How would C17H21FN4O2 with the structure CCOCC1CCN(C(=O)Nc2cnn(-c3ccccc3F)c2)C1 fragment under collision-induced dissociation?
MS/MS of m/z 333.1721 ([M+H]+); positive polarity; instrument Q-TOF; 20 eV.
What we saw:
| m/z | rel. int. | ion |
|---|---|---|
| 84.082 | 16 | C5H10N+ |
| 110.061 | 4 |  |
| 112.076 | 22 | C6H10NO+ |
| 126.092 | 2 | C7H12NO+ |
| 128.071 | 10 | C6H10NO2+ |
| 130.123 | 49 | C7H16NO+ |
| 156.102 | 100 | C8H14NO2+ |
| 204.057 | 18 | C10H7FN3O+ |
| 287.131 | 3 | C15H16FN4O+ |
| 333.173 | 80 | C17H22FN4O2+ |
